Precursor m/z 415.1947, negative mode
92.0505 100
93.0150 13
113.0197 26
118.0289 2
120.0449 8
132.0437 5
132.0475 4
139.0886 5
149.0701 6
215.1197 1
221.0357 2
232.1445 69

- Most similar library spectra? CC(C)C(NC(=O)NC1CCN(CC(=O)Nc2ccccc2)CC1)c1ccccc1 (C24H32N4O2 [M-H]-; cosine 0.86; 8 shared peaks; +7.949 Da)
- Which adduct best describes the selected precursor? [M-H]-
- Formula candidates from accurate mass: C22H26F2N4O2 (-1.0 ppm), C21H36O4S2 (-8.5 ppm), C17H24F4N8 (-9.7 ppm), C22H29ClN4O2 (+9.8 ppm); 111 CHNOPSFCl formulas within 10 ppm
- Which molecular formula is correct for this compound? C22H26F2N4O2
- Substructures: amide, tertiary amine, urea, benzene ring, piperidine, aryl fluoride
- Best-matching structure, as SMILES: CC(NC(=O)NC1CCN(CC(=O)Nc2ccccc2)CC1)c1ccc(F)c(F)c1
- Which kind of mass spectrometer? Bruker timsTOF Pro 2
- Energy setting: 60 eV
- CCS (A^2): 194.4
